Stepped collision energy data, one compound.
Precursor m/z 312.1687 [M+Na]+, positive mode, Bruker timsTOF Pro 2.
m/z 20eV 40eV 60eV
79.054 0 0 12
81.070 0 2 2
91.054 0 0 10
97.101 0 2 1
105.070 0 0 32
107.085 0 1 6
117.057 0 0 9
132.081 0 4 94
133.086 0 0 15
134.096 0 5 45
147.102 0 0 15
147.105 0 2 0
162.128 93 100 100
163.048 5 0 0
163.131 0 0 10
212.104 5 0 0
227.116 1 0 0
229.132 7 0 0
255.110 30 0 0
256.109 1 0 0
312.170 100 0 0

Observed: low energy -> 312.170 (C16H23N3NaO2+) base peak; high energy -> 162.128 (C11H16N+) base peak.
Formula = C16H23N3O2
Smiles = C=CCNC(=O)NC(=O)CN(CC)c1cc(C)ccc1C
Name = 1-{2-[(2,5-dimethylphenyl)(ethyl)amino]acetyl}-3-(prop-2-en-1-yl)urea
